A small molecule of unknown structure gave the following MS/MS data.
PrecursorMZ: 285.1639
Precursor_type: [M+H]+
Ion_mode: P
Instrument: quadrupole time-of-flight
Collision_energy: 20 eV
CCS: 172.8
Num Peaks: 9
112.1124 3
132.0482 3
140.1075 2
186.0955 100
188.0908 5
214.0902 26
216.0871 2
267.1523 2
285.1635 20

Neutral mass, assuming [M+H]+: 285.1639 - 1.0073 = 284.1566 Da.
Even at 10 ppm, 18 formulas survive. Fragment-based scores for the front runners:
C7H24N8S2 +0.3 ppm, 20%
C12H18F2N6 +1.8 ppm, 20%
C14H24N2O2S +2.7 ppm, 95%
C7H21FN8OS +8.2 ppm, 75%
We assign C14H24N2O2S, which fits the MS/MS peaks best (+2.7 ppm; RDBE = 4).
Fragment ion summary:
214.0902 C10H16NO2S+, loss of C4H9N
186.0955 C9H16NOS+, loss of C5H9NO
We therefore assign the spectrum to CC(C)(SCC(=O)NC1CCC1)C(=O)NC1CCC1, a compound of formula C14H24N2O2S.
